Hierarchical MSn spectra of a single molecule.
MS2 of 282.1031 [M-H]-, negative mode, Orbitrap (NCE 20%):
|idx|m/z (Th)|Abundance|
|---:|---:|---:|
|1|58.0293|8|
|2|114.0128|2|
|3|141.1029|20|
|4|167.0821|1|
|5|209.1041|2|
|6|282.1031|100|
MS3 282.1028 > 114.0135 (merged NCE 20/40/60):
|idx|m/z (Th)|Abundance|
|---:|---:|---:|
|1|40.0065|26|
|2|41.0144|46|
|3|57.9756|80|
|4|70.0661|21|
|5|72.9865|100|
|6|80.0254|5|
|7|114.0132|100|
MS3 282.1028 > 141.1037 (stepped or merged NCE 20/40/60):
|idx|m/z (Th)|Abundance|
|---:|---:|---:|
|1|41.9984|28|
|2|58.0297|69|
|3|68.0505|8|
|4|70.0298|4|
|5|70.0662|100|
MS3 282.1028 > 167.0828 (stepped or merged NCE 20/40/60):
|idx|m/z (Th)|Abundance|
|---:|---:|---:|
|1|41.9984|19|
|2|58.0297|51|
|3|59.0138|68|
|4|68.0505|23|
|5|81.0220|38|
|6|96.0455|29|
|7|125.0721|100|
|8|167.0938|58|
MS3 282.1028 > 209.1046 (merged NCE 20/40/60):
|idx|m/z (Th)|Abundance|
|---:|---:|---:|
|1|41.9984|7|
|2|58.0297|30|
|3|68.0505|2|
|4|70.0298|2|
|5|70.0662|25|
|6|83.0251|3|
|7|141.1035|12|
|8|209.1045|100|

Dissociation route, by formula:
C11H16N5O2S- -(C8H12N2O2)-> C3H4N3S-
C11H16N5O2S- -(C4H3N3OS)-> C7H13N2O-
C11H16N5O2S- -(C3H5N3S)-> C8H11N2O2-
{"formula": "C11H17N5O2S", "smiles": "CC(=O)N1CCCN(C(=O)Nc2nnc(C)s2)CC1"}
